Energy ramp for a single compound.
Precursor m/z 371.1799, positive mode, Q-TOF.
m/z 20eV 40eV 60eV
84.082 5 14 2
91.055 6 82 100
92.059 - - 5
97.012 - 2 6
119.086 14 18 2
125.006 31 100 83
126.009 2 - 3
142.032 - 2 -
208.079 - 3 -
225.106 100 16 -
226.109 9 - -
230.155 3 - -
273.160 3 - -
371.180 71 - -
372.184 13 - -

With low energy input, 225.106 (C11H17N2OS+) is the prominent product ion; with high energy input, 91.055 (C7H7+) is.
1. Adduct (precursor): [M+H]+
2. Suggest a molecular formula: C21H26N2O2S
3. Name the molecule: 5-methyl-N-[1-(2-phenylbutanoyl)piperidin-4-yl]thiophene-2-carboxamide
4. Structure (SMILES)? CCC(C(=O)N1CCC(NC(=O)c2ccc(C)s2)CC1)c1ccccc1
